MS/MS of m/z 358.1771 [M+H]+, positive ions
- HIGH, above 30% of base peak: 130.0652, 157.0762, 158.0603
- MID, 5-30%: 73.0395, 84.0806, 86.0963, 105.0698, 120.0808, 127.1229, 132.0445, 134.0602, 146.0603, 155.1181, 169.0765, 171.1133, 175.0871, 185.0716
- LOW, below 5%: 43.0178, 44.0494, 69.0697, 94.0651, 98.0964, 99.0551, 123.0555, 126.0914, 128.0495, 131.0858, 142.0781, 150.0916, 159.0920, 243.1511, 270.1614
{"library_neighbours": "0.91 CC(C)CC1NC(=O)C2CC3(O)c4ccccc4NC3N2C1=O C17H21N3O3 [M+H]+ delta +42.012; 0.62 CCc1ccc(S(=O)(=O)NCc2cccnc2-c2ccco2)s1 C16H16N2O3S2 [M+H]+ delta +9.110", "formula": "C19H23N3O4", "fragments": "158.0603 C10H8NO+; 157.0762 C10H9N2+; 146.0603 C9H8NO+; 130.0652 C9H8N+; 86.0963 C5H12N+", "smiles": "CC(=O)N1c2ccccc2C2(O)CC3C(=O)NC(CC(C)C)C(=O)N3C12", "name": "Protubonine A", "instrument": "Orbitrap ID-X", "collision_energy": "NCE 60"}
